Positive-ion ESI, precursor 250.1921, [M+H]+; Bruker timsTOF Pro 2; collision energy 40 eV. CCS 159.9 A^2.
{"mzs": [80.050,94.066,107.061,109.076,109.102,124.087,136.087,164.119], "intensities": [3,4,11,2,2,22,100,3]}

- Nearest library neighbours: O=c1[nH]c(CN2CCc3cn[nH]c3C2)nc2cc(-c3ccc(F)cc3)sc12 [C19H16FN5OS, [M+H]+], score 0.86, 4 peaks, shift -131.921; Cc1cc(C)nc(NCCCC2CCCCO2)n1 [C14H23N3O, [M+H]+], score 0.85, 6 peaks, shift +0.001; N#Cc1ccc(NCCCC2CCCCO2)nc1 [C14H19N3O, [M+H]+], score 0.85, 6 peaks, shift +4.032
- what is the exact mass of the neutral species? 249.1841
- Formula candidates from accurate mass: C11H24FN3O2 (-1.7 ppm), C14H23N3O (+2.9 ppm), C12H28NO2P (-3.8 ppm), C13H28ClNO (-4.5 ppm), C7H20FN9 (+9.0 ppm)
- Give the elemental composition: C14H23N3O
- Fragment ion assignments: 136.087 C7H10N3+; 124.087 C6H10N3+; 107.061 C6H7N2+
- Compute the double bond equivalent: 5
- Detected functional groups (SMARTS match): alcohol; pyrimidine
- Propose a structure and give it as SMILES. Cc1cnc(NCC2(C)CCCCC2O)nc1C
